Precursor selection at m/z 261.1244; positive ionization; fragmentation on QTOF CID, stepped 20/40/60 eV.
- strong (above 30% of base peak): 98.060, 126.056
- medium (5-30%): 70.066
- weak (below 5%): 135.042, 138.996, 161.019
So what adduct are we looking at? [M+H]+. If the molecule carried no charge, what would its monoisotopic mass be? 260.1161. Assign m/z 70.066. C4H8N+. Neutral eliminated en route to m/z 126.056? C8H9NO. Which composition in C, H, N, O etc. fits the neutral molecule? C14H16N2O3. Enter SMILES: O=C1CCCN1CC(=O)N1CCOc2ccccc21.
